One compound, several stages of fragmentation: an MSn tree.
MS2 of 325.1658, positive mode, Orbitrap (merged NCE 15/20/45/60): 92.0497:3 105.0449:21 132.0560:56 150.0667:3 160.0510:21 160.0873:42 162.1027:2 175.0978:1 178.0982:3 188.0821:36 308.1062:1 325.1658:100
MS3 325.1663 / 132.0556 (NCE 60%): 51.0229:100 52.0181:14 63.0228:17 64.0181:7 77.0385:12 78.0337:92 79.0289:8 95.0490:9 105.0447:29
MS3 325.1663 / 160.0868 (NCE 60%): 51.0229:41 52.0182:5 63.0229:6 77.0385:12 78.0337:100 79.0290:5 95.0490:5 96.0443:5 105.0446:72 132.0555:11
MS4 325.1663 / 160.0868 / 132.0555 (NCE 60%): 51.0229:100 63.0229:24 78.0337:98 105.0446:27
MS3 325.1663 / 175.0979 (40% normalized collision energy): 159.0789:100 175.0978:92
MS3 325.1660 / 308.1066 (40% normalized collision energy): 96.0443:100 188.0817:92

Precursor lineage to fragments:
C18H21N4O2+, minus C11H15NO2 gives C7H6N3+
C18H21N4O2+, minus C9H11NO2 gives C9H10N3+, minus C2H4 gives C7H6N3+
C18H21N4O2+, minus C9H10O2 gives C9H11N4+
ADDUCT	[M+H]+
FORMULA	C18H20N4O2
SMILES	CCOc1cccc(NC(=O)c2cc3cnn(CC)c3nc2C)c1
